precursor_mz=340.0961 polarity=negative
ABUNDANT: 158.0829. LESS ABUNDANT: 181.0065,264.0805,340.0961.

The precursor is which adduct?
[M-H]-
Possible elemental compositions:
C16H20ClNO5 (+1.1 ppm), C13H22F2NO3PS (+2.3 ppm), C9H17ClF5N5O (-2.4 ppm), C10H15F4N7S (-3.5 ppm), C13H25FNO2PS2 (-4.3 ppm); 75 CHNOPSFCl formulas within 10 ppm
Molecular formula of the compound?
C16H20ClNO5
Molecular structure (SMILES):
COCC1(C(=O)O)CCCN1C(=O)Cc1c(Cl)cccc1OC
Instrument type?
Bruker timsTOF Pro 2
CE:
20 eV
CCS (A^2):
176.1
